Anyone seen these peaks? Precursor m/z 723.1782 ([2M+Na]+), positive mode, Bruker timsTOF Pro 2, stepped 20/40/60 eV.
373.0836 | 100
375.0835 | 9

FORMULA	C16H18N2O5S
PRECURSOR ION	C32H36N4NaO10S2+
